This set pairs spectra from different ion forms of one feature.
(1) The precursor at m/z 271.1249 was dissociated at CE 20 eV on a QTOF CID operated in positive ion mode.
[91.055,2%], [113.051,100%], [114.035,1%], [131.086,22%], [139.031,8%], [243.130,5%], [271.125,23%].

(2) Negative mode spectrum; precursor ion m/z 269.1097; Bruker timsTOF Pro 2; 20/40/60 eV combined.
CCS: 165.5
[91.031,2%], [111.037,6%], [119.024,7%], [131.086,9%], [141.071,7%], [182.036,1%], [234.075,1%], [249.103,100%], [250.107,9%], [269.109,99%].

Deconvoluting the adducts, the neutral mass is 270.1176 from 271.1249 as [M+H]+; 270.1170 from 269.1097 as [M-H]-.
{"formula": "C16H15FN2O", "fragments": "from the [M+H]+ precursor, 243.130 C15H16FN2+; 139.031 C6H4FN2O+; 113.051 C5H6FN2+", "name": "2-cyclopropyl-N-(3-fluoropyridin-4-yl)-2-phenylacetamide", "smiles": "O=C(Nc1ccncc1F)C(c1ccccc1)C1CC1"}
